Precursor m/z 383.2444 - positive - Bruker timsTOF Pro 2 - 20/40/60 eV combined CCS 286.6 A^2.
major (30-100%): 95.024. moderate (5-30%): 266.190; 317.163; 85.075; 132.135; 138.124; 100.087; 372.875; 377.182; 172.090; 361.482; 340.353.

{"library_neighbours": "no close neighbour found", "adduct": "[M+H]+", "candidate_formulas": "C22H30N4O2 (+0.6 ppm), C20H29F3N4 (+7.0 ppm), C17H36ClFN4S (+9.9 ppm); 43 CHNOPSFCl formulas within 10 ppm", "formula": "C22H30N4O2", "fragments": "95.024 C4H3N2O+", "smiles": "CC(C)(C)n1nccc1C(=O)NC(Cc1ccccc1)C(=O)N1CCCCC1"}
